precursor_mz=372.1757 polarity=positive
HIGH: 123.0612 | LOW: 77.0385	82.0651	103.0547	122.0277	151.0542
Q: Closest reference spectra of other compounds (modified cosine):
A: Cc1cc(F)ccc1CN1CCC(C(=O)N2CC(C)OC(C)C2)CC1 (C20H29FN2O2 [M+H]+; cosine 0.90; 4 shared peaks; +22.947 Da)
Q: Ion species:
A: [M+H]+
Q: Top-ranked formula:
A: C17H26FN3O3S
Q: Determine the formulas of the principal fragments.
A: 123.0612 C8H8F+; 82.0651 C5H8N+
Q: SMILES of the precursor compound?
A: CCN(C)S(=O)(=O)N1CCC(C(=O)NCc2ccc(C)c(F)c2)CC1
Q: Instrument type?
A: Bruker timsTOF Pro 2
Q: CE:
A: 40 eV
Q: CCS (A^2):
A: 184.4
